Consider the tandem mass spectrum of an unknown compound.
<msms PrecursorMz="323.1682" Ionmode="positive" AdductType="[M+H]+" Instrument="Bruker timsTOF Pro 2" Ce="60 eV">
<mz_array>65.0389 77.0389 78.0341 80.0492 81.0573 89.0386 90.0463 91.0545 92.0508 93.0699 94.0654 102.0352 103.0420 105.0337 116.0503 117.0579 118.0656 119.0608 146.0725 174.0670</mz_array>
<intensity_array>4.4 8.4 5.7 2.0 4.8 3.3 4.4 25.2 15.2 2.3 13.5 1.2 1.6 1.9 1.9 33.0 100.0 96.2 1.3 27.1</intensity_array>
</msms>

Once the [M+H]+ adduct is accounted for, M = 323.1682 - 1.0073 = 322.1609 Da.
Formula: C16H20F2N4O, +1.3 ppm, RDBE 8 (one of 31 candidates at 10 ppm).
Fragments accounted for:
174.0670 C9H8N3O+, loss of C7H13F2N
94.0654 C6H8N+, loss of C10H13F2N3O
91.0545 C7H7+, loss of C9H14F2N4O
78.0341 C5H4N+, loss of C11H17F2N3O
77.0389 C6H5+, loss of C10H16F2N4O
65.0389 C5H5+, loss of C11H16F2N4O
Compound: FC(F)C1CCC(NC(=O)c2cc(-c3ccn(C)c3)[nH]n2)CC1; Formula: C16H20F2N4O
